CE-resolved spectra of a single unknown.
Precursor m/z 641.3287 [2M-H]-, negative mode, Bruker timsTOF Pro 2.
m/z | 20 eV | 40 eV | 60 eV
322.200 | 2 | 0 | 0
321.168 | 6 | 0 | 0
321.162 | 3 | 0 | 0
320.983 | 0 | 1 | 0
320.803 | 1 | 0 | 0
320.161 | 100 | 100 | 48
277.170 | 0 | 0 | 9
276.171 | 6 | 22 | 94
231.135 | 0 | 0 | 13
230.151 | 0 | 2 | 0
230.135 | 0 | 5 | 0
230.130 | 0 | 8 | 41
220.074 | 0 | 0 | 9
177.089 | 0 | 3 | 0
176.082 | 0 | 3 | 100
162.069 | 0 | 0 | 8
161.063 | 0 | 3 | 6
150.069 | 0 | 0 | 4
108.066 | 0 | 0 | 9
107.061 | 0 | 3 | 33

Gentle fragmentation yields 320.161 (C16H22N3O4-) as the main ion, while stronger fragmentation makes 176.082 (C9H10N3O-) the main ion.
{"fragments": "320.161 C16H22N3O4-, 276.171 C15H22N3O2-, 230.130 C13H16N3O-, 176.082 C9H10N3O-, 107.061 C6H7N2-", "formula": "C16H23N3O4", "smiles": "CCOC1CC(NC(=O)c2cc(C3CC3)[nH]n2)(C(=O)O)C1(C)C"}
